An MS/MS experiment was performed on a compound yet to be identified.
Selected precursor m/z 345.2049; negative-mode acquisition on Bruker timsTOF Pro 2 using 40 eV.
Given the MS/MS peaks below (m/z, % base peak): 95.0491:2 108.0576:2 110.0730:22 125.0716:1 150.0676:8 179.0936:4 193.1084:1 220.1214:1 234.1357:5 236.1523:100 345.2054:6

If [M-H]- is correct, the neutral compound is 345.2049 + 1.0073 = 346.2122 Da.
How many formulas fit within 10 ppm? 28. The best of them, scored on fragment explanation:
C17H26N6O2 +1.3 ppm, 100%
C12H27ClN10 +3.8 ppm, 100%
C15H25F3N6 +8.4 ppm, 100%
Although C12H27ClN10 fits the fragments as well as C17H26N6O2 does, the formula is C17H26N6O2 (+1.3 ppm, RDBE 8).
Product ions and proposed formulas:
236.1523 C11H18N5O-, loss of C6H7NO
234.1357 C11H16N5O-, loss of C6H9NO
179.0936 C8H11N4O-, loss of C9H14N2O
150.0676 C7H8N3O-, loss of C10H17N3O
110.0730 C5H8N3-, loss of C12H17N3O2
Structural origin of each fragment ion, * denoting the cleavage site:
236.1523 *N1CCN(CC(=O)Nc2cc(C)nn2C)CC1
234.1357 *N1CCN(CC(=O)Nc2cc(C)nn2C)CC1
150.0676 *CC(=O)Nc1cc(C)nn1C
110.0730 *Nc1cc(C)nn1C
Pretty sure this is Cc1cc(NC(=O)CN2CCN(Cc3c(C)noc3C)CC2)n(C)n1 - formula checks out as C17H26N6O2.
